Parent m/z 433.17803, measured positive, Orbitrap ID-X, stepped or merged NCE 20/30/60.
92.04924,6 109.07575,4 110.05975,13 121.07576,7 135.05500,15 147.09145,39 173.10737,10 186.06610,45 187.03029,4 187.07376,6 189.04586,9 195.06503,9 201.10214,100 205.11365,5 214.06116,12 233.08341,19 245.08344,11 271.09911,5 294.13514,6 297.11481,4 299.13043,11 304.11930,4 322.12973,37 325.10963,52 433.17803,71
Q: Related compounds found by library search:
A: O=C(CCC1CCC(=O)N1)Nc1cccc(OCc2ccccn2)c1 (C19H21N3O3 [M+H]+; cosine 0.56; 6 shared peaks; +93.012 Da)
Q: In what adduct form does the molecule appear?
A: [M+H]+
Q: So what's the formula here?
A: C23H21FN6O2
Q: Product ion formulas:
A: 325.10963 C17H14FN4O2+, 322.12973 C17H16N5O2+, 214.06116 C11H8N3O2+, 201.10214 C12H13N2O+, 186.06610 C10H8N3O+, 147.09145 C9H11N2+, 135.05500 C7H7N2O+, 110.05975 C6H8NO+
Q: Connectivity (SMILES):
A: o1nc(-c2ccc(F)cc2)c2c(N3CCCC(C(=O)Nc4cccc(C)n4)C3)ncnc12
